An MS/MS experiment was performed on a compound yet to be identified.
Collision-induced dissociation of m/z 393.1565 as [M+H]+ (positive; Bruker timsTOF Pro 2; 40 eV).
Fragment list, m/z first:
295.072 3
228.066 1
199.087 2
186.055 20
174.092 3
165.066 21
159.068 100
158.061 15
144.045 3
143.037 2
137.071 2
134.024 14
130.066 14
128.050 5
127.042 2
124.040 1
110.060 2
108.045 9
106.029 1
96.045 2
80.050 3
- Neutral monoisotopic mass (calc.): 392.1485
- Ion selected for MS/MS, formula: C21H21N4O4+
- Base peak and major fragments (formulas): 186.055 C11H8NO2+, 165.066 C8H9N2O2+, 158.061 C10H8NO+
- Note: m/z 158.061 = C10H8NO+
- How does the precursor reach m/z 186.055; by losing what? C10H13N3O2
- Anyone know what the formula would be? C21H20N4O4
- Hydrogen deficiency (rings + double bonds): 14
- Functional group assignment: amide, methoxy, benzene ring, pyridine, pyrrolidine
- Can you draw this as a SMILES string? CNC(=O)c1ncoc1C1C2CC1N(C(=O)c1cc(OC)nc3ccccc13)C2
